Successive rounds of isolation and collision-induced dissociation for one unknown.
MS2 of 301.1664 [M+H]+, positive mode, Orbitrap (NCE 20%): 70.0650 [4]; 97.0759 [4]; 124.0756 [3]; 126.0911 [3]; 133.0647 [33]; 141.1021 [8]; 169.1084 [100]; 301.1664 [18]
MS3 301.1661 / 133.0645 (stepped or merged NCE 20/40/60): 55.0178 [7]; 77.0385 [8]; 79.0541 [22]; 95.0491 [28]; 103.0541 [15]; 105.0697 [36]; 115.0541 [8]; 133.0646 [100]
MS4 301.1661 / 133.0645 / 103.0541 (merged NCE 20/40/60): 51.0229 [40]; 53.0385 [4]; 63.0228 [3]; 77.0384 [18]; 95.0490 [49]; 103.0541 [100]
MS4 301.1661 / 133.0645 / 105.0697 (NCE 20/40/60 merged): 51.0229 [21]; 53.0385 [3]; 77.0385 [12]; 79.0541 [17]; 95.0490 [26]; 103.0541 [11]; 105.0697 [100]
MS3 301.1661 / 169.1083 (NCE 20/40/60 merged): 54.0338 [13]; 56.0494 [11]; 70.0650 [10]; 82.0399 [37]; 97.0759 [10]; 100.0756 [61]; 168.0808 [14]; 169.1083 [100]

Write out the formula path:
C16H21N4O2+, minus C7H12N4O gives C9H9O+, minus CH2O gives C8H7+
C16H21N4O2+, minus C7H12N4O gives C9H9O+, minus CO gives C8H9+
C16H21N4O2+, minus C9H8O gives C7H13N4O+
Which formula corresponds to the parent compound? C16H20N4O2. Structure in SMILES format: OC1c2ccccc2CC1n1cc(CN2CCOCC2)nn1.
